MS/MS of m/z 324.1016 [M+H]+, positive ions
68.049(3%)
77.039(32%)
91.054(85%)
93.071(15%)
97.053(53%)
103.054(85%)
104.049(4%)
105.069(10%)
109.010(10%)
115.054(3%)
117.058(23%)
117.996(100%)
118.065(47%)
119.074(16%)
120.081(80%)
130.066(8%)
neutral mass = 323.0940
formula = C14H17N3O4S
fragments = 120.081 C8H10N+; 117.996 C3H4NO2S+; 103.054 C8H7+; 97.053 C5H7NO+; 91.054 C7H7+
smiles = Cc1noc(C)c1S(=O)(=O)NC(Cc1ccccc1)C(N)=O
name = 2-(3,5-dimethyl-1,2-oxazole-4-sulfonamido)-3-phenylpropanamide
instrument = Bruker timsTOF Pro 2
collision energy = 60 eV
ccs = 169.3
